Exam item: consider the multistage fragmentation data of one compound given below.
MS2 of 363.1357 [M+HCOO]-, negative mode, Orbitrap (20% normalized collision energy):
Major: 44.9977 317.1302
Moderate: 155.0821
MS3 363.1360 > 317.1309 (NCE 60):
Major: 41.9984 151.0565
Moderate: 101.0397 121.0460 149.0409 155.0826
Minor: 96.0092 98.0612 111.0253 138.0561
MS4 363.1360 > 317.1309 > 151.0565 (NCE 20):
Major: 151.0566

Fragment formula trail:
C18H20FN2O5- -(CH2O2)-> C17H18FN2O3- -(C8H10N2O2)-> C9H8FO-
So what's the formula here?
C17H19FN2O3
Assigned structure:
Cc1c(CNC(=O)C2CCN(C)C(=O)C2)oc2ccc(F)cc12
